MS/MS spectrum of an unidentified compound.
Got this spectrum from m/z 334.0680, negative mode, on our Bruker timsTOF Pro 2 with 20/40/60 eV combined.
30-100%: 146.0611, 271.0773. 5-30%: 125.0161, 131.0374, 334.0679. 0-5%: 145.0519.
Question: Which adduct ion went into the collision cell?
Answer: [M-H]-
Question: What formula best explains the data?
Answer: C17H18ClNO2S
Question: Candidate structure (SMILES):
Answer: Cc1c(CS(C)=O)cccc1NC(=O)Cc1cccc(Cl)c1
